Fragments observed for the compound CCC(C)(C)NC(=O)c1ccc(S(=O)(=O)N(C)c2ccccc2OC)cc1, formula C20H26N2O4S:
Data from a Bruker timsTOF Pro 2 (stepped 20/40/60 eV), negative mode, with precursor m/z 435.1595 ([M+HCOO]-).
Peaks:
strong (>30%): 189.1155 389.1547
medium (5-30%): 139.9945 276.0693
weak (<5%): 76.0319 268.1018
CCS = 197.3
